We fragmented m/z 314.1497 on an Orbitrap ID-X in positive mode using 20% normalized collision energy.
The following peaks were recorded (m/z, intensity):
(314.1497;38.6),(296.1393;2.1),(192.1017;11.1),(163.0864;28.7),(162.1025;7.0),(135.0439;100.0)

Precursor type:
[M+H]+
Exact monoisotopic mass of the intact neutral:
313.1426
Annotate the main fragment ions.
192.1017 C11H14NO2+, 163.0864 C9H11N2O+, 162.1025 C9H12N3+, 135.0439 C8H7O2+
Formula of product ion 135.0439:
C8H7O2+
Candidate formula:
C17H19N3O3
What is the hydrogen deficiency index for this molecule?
10
Present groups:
amide; methoxy; benzene ring; pyridine
Name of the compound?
N-[3-(o-anisoylamino)propyl]picolinamide
Give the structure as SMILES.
COc1ccccc1C(=O)NCCCNC(=O)c1ccccn1
